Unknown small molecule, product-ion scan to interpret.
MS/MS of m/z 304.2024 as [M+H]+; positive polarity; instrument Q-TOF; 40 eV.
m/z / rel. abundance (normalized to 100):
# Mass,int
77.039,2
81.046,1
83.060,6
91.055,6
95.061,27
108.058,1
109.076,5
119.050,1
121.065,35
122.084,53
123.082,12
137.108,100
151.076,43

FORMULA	C17H25N3O2
GROUPS	methoxy, secondary amine, benzene ring, pyrazole
NAME	[(3-tert-butyl-1H-pyrazol-4-yl)methyl][(2,5-dimethoxyphenyl)methyl]amine
SMILES	COc1ccc(OC)c(CNCc2c[nH]nc2C(C)(C)C)c1
